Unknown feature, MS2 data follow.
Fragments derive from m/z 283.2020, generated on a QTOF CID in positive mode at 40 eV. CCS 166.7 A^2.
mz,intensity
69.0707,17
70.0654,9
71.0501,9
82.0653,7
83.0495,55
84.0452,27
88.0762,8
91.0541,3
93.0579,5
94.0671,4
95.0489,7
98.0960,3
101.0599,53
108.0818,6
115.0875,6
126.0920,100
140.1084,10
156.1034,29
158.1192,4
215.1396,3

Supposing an [M+H]+ ion, M works out to 283.2020 - 1.0073 = 282.1947 Da.
With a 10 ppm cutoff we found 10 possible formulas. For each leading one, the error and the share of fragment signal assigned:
C8H26N8OS -1.1 ppm, 36%
C15H26N2O3 +1.3 ppm, 80%
C9H27N6O2P +5.0 ppm, 60%
The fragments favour C15H26N2O3 (+1.3 ppm; RDBE 4).
Subformula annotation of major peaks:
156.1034 C8H14NO2+, loss of C7H13NO
140.1084 C8H14NO+, loss of C7H13NO2
126.0920 C7H12NO+, loss of C8H15NO2
101.0599 C5H9O2+, loss of C10H18N2O
84.0452 C4H6NO+, loss of C11H21NO2
83.0495 C5H7O+, loss of C10H20N2O2
69.0707 C5H9+, loss of C10H18N2O3
Fragment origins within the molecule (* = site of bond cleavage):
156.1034 *N1CC(C)OC2(CCOC2)C1
126.0920 *C(=O)N(C)C1CCCC1
101.0599 *CC1(O*)CCOC1
83.0495 *CC1(*)CCOC1
Structure: CC1CN(C(=O)N(C)C2CCCC2)CC2(CCOC2)O1 (C15H26N2O3).
